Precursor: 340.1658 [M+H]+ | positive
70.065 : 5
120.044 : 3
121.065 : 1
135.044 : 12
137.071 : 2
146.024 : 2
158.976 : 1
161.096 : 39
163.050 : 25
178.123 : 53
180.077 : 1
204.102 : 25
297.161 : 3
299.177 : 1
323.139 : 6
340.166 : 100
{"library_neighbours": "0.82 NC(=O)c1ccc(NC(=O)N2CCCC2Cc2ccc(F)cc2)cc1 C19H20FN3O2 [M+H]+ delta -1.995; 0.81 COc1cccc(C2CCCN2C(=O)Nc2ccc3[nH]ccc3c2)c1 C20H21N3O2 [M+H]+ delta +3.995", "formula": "C19H21N3O3", "fragments": "204.102 C12H14NO2+; 178.123 C11H16NO+; 161.096 C11H13O+", "smiles": "COc1ccc(C2CCN(C(=O)Nc3ccc(C(N)=O)cc3)C2)cc1", "instrument": "Orbitrap ID-X", "collision_energy": "NCE 20%"}
